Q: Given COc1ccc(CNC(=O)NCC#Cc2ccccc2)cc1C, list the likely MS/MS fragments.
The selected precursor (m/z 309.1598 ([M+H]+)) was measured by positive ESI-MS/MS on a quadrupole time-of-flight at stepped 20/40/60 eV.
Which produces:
91.055 (14, C7H7+), 119.050 (3, C8H7O+), 120.058 (5, C8H8O+), 135.081 (100, C9H11O+)
Ion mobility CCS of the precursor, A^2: 258.8
